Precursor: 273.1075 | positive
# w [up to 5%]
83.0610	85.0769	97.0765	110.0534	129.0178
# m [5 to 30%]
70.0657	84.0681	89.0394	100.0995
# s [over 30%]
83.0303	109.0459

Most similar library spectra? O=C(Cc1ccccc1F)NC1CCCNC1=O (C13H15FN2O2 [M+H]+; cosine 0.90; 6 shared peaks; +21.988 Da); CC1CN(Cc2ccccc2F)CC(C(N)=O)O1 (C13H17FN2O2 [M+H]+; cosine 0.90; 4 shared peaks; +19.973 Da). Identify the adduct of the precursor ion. [M+H]+. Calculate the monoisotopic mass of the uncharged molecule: 272.0995. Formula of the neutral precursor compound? C12H17FN2O2S. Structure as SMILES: Cc1cc(S(=O)(=O)N2CCN(C)CC2)ccc1F. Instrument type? Bruker timsTOF Pro 2. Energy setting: 60 eV. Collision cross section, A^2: 160.2.
